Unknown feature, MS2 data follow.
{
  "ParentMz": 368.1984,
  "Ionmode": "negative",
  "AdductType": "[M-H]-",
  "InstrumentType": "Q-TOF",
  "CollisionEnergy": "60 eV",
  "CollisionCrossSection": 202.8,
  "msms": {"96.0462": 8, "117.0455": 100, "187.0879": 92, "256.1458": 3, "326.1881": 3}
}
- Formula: C21H27N3O3
- Which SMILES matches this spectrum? CC(=O)NC1(C(=O)Nc2cccc(-c3nc(C)c(C)o3)c2)CCC(C)CC1
